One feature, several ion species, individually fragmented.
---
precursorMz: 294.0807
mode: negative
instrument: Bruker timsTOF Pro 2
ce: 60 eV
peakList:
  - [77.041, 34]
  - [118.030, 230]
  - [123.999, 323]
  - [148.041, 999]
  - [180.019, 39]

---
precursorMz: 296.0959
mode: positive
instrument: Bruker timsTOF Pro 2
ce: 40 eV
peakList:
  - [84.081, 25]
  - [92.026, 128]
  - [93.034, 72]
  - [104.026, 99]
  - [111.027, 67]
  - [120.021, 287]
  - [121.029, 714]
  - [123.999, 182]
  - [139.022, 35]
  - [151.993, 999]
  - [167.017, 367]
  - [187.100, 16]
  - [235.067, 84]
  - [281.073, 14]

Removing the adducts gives 295.0880 from 294.0807 as [M-H]-; 295.0886 from 296.0959 as [M+H]+.
formula: C14H17NO4S
fragments: from the [M-H]- precursor, 123.999 C6H4OS-; 118.030 C7H4NO-; 77.041 C6H5-
smiles: CS(=O)c1ccc(C(=O)N2CCC(C)(C(=O)O)C2)cc1
